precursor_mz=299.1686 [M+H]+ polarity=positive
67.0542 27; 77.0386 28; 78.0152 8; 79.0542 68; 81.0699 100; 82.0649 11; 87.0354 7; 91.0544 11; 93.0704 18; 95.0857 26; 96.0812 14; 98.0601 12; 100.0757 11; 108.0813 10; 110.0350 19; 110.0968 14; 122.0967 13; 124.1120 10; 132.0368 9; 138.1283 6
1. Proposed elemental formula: C14H20F2N4O
2. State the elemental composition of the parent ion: C14H21F2N4O+
3. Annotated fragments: 95.0857 C7H11+; 81.0699 C6H9+; 79.0542 C6H7+; 77.0386 C6H5+; 67.0542 C5H7+
4. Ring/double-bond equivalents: 6
5. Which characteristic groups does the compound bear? urea, piperidine, pyrazole
6. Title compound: N-[1-(difluoromethyl)-1H-pyrazol-4-yl]-9-methyl-6-azaspiro[3.5]nonane-6-carboxamide
7. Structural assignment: CC1CCN(C(=O)Nc2cnn(C(F)F)c2)CC12CCC2
8. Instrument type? Bruker timsTOF Pro 2
9. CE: 60 eV
10. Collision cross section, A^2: 170.9
